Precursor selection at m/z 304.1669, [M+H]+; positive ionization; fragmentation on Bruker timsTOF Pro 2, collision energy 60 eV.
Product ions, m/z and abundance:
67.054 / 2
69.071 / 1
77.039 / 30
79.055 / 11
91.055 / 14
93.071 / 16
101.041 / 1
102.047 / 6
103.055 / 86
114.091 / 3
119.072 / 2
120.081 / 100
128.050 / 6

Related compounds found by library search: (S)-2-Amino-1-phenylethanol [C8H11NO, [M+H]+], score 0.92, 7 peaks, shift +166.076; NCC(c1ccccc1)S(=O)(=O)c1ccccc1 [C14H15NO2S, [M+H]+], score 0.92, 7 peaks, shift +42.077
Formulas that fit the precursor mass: C16H21N3O3 (+4.4 ppm), C12H25F3NO2P (+7.0 ppm), C13H23ClFN5 (-9.8 ppm); 22 CHNOPSFCl formulas within 10 ppm
Based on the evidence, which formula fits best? C16H21N3O3
Hallmark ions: 120.081 = phenylalanine immonium, 91.055 = benzyl/tropylium, 77.039 = phenyl
Any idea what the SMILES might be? NC(=O)NC(Cc1ccccc1)C(=O)NC1CC2CCC1O2
Can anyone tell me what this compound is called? 2-(carbamoylamino)-N-{7-oxabicyclo[2.2.1]heptan-2-yl}-3-phenylpropanamide
